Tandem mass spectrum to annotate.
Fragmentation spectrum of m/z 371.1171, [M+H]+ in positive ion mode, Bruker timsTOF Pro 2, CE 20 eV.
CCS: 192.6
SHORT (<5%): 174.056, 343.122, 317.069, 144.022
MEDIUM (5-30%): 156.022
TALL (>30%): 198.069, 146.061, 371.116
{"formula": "C20H19ClN2O3", "smiles": "O1c2c(Cl)cccc2N(C(=O)Cc2ccc3c(c2)NC(=O)C3)CC1CC"}
